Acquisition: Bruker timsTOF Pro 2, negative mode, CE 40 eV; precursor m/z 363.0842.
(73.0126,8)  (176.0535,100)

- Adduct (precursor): [M-H]-
- So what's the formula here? C17H20N2O3S2
- Peak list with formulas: 176.0535 C10H10NS-; 73.0126 C3H5S-
- Functional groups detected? carboxylic acid; amide; thioether; pyridine; thiophene
- Identify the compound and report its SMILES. Cc1cc(C)c2c(C)c(C(=O)N3CCSCC3CC(=O)O)sc2n1
